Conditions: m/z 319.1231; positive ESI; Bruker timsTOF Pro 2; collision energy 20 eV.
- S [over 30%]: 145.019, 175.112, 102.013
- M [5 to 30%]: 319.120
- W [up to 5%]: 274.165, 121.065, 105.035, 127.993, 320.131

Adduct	[M+H]+
Precursor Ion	C15H19N4O2S+
Formula	C15H18N4O2S
Smiles	COc1ccc(C2(NC(=O)Nc3nncs3)CCCC2)cc1
